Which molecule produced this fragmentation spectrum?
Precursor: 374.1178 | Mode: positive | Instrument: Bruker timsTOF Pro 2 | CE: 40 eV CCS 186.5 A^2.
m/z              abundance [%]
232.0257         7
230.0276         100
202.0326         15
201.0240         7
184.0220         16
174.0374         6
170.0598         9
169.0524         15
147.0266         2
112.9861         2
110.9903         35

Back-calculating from [M+H]+, 374.1178 - 1.0073 yields a neutral mass of 373.1105 Da.
Candidates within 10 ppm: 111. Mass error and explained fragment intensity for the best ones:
C11H19N9O2S2 +0.6 ppm, 85%
C12H18F3N3O7 +2.2 ppm, 85%
C18H19N3O4S +2.4 ppm, 97%
Consensus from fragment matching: C18H19N3O4S (+2.4 ppm error, RDBE 11).
Peak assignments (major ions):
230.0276 C12H8NO2S+, loss of C6H12N2O2
202.0326 C11H8NOS+, loss of C7H12N2O3
184.0220 C11H6NS+, loss of C7H14N2O4
170.0598 C11H8NO+, loss of C7H12N2O3S
110.9903 C5H3OS+, loss of C13H17N3O3
Spectrum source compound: CNC(=O)C1CN(C(=O)c2cccc(NC(=O)c3cccs3)c2)CCO1, C18H19N3O4S.
